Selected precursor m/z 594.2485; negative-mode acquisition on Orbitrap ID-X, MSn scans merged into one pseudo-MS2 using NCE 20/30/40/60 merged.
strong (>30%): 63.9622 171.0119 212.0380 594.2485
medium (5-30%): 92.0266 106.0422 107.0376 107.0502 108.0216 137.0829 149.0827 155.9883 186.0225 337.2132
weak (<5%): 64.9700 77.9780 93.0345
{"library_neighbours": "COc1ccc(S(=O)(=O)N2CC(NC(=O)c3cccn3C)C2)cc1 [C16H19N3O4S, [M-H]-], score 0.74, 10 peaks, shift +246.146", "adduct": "[M-H]-", "formula": "C29H37N7O5S", "rdbe": "15", "class": "Organoheterocyclic compounds > Diazanaphthalenes", "smiles": "N(C(CNc1nc(C)nc(N2CCC(c3ccc4c(n3)NCCC4)CC2)c1C)C(=O)O)S(=O)(=O)c1ccc(OC)cc1"}
